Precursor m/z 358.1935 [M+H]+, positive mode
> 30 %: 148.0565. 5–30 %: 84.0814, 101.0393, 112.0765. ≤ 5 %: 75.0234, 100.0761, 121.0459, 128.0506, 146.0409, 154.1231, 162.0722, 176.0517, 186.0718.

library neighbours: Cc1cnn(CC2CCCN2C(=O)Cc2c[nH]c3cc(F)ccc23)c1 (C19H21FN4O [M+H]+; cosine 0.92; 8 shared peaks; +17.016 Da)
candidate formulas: C12H31N5O3S2 (-1.7 ppm), C12H26ClF2N7O (+1.9 ppm), C20H24FN3O2 (+2.7 ppm); 46 CHNOPSFCl formulas within 10 ppm
formula: C20H24FN3O2
diagnostic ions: 84.0814 = tetrahydropyridinium (piperidine type)
smiles: O=C(NCC1CC1)C1CCCN(C(=O)Cc2c[nH]c3ccc(F)cc23)C1
instrument: Bruker timsTOF Pro 2
collision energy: 60 eV
ccs: 181.3
